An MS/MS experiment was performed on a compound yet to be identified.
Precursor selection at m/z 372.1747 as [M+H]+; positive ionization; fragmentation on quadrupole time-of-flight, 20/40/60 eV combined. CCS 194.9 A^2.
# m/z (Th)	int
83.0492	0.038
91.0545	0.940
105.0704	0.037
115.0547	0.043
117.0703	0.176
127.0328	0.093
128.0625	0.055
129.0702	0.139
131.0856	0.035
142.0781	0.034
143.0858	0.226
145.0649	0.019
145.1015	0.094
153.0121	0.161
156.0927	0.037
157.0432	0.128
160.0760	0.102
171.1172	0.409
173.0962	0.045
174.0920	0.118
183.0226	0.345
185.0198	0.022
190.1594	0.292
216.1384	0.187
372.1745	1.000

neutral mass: 371.1667
precursor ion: C20H26N3O2S+
fragments: 190.1594 C13H20N+; 183.0226 C7H7N2O2S+; 171.1172 C13H15+; 143.0858 C11H11+; 91.0545 C7H7+
diagnostic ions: 91.0545 = benzyl/tropylium
formula: C20H25N3O2S
rdbe: 10
groups: urea; benzene ring; pyrrolidine; thiazole
smiles: CC(C)C1C(c2ccccc2)CCN1C(=O)Nc1nc2c(s1)COCC2
